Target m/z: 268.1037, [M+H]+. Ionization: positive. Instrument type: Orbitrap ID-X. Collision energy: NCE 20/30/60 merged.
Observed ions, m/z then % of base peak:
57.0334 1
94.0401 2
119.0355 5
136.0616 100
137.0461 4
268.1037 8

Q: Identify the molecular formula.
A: C10H13N5O4
Q: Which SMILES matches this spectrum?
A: C1(O)C(O)C(CO)OC1n1cnc2c(N)ncnc21
